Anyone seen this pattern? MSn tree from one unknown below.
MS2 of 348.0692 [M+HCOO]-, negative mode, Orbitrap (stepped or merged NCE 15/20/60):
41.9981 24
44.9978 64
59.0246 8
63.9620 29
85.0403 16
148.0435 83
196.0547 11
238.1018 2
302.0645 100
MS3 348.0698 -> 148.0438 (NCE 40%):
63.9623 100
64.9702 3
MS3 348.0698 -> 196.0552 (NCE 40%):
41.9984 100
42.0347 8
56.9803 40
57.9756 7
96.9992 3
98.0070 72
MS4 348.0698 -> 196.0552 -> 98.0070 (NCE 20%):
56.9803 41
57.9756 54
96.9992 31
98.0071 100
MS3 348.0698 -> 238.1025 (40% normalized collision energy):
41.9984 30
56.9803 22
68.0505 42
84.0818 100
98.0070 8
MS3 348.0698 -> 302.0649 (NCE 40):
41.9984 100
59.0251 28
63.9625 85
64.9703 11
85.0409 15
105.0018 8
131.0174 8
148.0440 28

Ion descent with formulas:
C12H18N3O5S2- -(C7H8N2O3S)-> C5H10NO2S-
C12H18N3O5S2- -(C4H8O4S)-> C8H10N3OS- -(C4H6N2O)-> C4H4NS-
C12H18N3O5S2- -(CH2O4S)-> C11H16N3OS-
C12H18N3O5S2- -(CH2O2)-> C11H16N3O3S2-
{"formula": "C11H17N3O3S2", "smiles": "C1C(C)N(C(=O)NCCc2nccs2)CCS1(=O)=O"}
